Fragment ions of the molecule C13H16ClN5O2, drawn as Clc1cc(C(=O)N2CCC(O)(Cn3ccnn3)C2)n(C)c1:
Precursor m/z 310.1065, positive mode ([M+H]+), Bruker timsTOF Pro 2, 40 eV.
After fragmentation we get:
# m/z	int	ion
78.0345	3	C5H4N+
87.0003	6
114.0112	12	C5H5ClN+
142.0061	100	C6H5ClNO+
195.0884	2	C8H11N4O2+
Ion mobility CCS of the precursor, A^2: 166.8
